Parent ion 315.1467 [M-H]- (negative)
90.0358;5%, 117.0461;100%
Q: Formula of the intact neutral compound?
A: C16H20N4O3
Q: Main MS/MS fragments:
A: 117.0461 C7H5N2-, 90.0358 C6H4N-
Q: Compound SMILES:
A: C(=O)(COC)N1CCC(NC(=O)c2n[nH]c3ccccc23)CC1
Q: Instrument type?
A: Bruker timsTOF Pro 2
Q: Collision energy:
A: 60 eV
Q: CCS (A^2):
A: 183.7
